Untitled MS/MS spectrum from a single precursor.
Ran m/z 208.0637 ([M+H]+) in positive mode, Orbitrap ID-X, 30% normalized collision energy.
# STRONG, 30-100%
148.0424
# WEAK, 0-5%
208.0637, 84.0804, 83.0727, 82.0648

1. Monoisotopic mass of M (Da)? 207.0565
2. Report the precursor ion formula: C7H14NO4S+
3. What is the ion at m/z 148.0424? C5H10NO2S+
4. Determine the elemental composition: C7H13NO4S
5. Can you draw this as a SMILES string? C1(CC(=O)O)CS(=O)(=O)CCN1C
